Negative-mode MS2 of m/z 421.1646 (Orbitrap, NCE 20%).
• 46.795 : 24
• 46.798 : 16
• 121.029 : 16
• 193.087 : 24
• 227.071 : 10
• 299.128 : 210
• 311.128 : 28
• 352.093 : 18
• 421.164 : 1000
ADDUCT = [M-H]-
FORMULA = C25H26O6
FRAGMENTS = 299.128 C18H19O4-
CLASS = Flavones
SMILES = CC(C)=CCc1c(-c2ccc(O)cc2O)oc2c(CC=C(C)C)c(O)cc(O)c2c1=O
NAME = Mulberrin
MAIN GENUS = Morus
